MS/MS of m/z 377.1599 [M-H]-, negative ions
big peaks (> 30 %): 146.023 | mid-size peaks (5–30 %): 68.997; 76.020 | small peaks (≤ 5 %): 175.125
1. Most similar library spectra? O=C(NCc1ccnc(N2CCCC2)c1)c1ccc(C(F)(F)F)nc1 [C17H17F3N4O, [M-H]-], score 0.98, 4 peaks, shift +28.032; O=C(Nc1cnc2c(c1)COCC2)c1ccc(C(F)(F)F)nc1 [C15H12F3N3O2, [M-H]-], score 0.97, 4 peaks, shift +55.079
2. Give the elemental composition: C19H21F3N4O
3. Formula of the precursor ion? C19H20F3N4O-
4. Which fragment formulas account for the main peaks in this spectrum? 146.023 C6H3F3N-, 68.997 CF3-
5. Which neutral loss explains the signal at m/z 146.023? C13H17N3O
6. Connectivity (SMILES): C1CCCCCN1c1ccc(CNC(=O)c2ccc(C(F)(F)F)nc2)cn1
7. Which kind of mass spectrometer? Bruker timsTOF Pro 2
8. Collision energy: 60 eV
9. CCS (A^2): 198.6
